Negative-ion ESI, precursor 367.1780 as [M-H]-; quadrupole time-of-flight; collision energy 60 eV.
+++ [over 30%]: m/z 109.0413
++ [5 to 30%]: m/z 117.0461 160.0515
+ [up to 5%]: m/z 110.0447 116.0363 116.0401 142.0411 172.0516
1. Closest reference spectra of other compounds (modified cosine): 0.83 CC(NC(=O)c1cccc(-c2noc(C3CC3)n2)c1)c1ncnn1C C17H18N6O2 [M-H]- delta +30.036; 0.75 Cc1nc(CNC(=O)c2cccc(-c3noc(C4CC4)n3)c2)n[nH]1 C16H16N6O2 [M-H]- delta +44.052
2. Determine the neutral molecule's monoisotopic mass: 368.1848
3. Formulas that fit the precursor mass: C20H24N4O3 (+1.2 ppm), C17H31ClF2N2S (-3.2 ppm), C13H29FN6OS2 (+6.6 ppm); 60 CHNOPSFCl formulas within 10 ppm
4. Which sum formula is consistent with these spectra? C20H24N4O3
5. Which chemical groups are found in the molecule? amide; lactam; benzene ring
6. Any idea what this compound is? N-(1-tert-butyl-5-oxopyrrolidin-3-yl)-3-(5-cyclopropyl-1,2,4-oxadiazol-3-yl)benzamide
7. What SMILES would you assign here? CC(C)(C)N1CC(NC(=O)c2cccc(-c3noc(C4CC4)n3)c2)CC1=O
